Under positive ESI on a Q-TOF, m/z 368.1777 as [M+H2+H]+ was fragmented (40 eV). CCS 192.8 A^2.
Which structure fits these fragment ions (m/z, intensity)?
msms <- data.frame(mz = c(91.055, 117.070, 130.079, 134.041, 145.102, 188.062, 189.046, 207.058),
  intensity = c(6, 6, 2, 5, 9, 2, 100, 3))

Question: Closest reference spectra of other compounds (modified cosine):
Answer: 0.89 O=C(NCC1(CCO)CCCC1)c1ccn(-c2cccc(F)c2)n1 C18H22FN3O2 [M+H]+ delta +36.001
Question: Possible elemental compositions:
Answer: C23H24ClNO (+0.4 ppm), C15H26Cl2FN5 (-0.4 ppm), C21H20FN3O2 (+2.2 ppm), C16H20F5N3O (+5.8 ppm); 71 CHNOPSFCl formulas within 10 ppm
Question: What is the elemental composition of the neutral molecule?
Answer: C21H20FN3O2
Question: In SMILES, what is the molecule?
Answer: O=C(NCC1CCOC1c1ccccc1)c1cc(-c2ccc(F)cc2)[nH]n1
